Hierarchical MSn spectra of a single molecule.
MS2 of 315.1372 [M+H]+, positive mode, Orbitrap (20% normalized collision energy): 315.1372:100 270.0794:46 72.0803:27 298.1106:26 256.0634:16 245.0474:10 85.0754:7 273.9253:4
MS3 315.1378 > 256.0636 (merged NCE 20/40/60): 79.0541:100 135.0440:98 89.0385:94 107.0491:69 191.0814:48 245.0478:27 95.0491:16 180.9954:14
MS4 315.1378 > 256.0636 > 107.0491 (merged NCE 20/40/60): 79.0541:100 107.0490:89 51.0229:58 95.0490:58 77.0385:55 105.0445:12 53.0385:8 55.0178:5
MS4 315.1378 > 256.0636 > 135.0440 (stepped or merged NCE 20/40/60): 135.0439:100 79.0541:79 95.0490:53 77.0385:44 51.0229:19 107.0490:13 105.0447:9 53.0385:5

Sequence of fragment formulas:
C14H23N2O4S+ -(C3H9N)-> C11H14NO4S+ -(C4H7NO3S)-> C7H7O+
C14H23N2O4S+ -(C3H9N)-> C11H14NO4S+ -(C3H7NO2S)-> C8H7O2+
Which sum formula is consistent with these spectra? C14H22N2O4S. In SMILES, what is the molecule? c1cc(CC(=O)OCC)cc(S(=O)(=O)NC(C)CCN)c1.
